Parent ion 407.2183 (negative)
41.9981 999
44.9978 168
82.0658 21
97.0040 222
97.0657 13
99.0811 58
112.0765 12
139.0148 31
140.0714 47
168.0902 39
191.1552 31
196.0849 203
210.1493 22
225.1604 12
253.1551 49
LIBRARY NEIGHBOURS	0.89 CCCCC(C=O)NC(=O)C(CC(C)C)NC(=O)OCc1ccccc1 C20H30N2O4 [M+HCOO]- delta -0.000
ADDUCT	[M+HCOO]-
NEUTRAL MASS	362.2206
FORMULA	C20H30N2O4
CLASS	Carboxylic acids and derivatives / Amino acids, peptides, and analogues
SMILES	CCC(C)C(NC(=O)OCc1ccccc1)C(=O)NC(C=O)CC(C)C
NAME	Z-Ile-Leu-aldehyde
INSTRUMENT	Orbitrap ID-X
COLLISION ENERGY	NCE 60%
